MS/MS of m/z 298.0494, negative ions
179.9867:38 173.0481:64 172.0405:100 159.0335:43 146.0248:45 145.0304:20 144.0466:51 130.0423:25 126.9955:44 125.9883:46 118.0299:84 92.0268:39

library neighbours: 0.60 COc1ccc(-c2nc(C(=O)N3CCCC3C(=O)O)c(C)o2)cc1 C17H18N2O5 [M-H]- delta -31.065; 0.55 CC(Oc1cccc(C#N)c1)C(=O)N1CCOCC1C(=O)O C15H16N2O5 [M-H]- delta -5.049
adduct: [M-H]-
formula: C13H14ClNO5
fragments: 173.0481 C10H7NO2-, 172.0405 C10H6NO2-, 118.0299 C7H4NO-
smiles: O=C(O)CC1CN(C(=O)c2cc(O)ccc2Cl)CCO1
instrument: Bruker timsTOF Pro 2
collision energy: 60 eV
